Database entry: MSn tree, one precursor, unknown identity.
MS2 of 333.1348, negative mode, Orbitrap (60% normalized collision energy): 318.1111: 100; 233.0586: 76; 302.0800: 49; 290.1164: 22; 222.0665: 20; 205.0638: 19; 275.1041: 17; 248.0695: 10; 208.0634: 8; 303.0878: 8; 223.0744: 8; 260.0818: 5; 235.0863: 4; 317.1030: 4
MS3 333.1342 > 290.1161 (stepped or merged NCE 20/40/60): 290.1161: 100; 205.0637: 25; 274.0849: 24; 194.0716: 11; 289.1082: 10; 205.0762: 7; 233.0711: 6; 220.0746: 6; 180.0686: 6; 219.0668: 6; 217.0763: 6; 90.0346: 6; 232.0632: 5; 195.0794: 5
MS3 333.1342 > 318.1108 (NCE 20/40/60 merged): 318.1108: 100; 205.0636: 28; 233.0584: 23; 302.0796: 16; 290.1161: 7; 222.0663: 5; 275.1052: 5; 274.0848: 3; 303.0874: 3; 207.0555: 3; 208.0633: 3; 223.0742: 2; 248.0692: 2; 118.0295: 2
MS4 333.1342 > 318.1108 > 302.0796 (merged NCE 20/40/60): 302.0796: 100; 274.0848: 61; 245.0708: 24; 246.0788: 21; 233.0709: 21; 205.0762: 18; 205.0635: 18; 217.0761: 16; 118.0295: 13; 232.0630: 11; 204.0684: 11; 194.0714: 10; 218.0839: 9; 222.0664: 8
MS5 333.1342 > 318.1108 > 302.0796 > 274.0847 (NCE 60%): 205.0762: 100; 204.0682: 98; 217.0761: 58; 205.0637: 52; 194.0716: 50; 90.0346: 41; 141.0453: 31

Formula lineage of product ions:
C19H17N4O2- -(C2H3O)-> C17H14N4O-
C19H17N4O2- -(CH3)-> C18H14N4O2- -(CH4)-> C17H10N4O2- -(CO)-> C16H10N4O-
Q: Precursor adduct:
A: [M-H]-
Q: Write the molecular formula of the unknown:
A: C19H18N4O2
Q: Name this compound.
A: pimobendan
Q: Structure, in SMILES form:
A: COc1ccc(-c2nc3ccc(C4=NNC(=O)CC4C)cc3[nH]2)cc1
